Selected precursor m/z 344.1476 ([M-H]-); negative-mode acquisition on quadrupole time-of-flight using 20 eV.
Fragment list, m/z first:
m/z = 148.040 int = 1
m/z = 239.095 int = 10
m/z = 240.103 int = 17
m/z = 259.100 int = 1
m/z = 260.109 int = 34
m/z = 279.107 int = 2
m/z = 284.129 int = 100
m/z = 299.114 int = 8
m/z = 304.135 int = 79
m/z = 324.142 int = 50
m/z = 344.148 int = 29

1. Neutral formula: C17H22F3NO3
2. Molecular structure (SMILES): Cc1cc(NC(=O)C2CCCCC2C(F)(F)F)ccc1OCCO
